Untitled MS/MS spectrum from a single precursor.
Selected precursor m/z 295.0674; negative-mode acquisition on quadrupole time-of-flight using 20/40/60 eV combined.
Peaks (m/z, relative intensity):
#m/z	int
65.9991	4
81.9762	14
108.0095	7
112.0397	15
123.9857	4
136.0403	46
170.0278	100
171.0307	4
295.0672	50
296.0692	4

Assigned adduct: [M-H]-. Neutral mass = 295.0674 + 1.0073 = 296.0747 Da.
Elemental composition C12H13FN4O2S (+1.2 ppm, RDBE 8), picked from 51 formulas within 10 ppm.
The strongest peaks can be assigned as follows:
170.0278 C7H8NO2S-, loss of C5H4FN3
123.9857 C5H2NOS-, loss of C7H10FN3O
Answer: C12H13FN4O2S, CCOC(=O)c1nc(CNc2cc(F)ncn2)sc1C
